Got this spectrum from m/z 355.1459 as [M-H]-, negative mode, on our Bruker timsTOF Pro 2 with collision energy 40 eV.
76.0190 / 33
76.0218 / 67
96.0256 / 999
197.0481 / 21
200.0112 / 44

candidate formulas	C20H21FN2O3 (-1.2 ppm), C11H23F2N6O3P (-1.6 ppm), C18H21ClN6 (+4.4 ppm), C20H24N2O2S (-7.5 ppm); 68 CHNOPSFCl formulas within 10 ppm
formula	C20H21FN2O3
precursor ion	C20H20FN2O3-
fragments	96.0256 C5H3FN-, 76.0190 C5H2N-
rdbe	11
groups	amide, benzene ring, pyridine, aryl fluoride
smiles	O=C(NCC1(c2ccc3c(c2)OCCO3)CCCC1)c1ccncc1F
